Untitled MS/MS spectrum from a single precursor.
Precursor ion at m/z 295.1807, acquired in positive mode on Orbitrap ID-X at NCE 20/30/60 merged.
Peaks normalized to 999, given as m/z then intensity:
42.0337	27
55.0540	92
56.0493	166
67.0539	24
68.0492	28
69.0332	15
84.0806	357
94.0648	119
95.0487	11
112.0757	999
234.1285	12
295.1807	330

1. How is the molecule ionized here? [M+H]+
2. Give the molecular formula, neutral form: C19H22N2O
3. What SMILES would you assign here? O=C(Nc1ccccc1Cc1ccccc1)C1CCNCC1
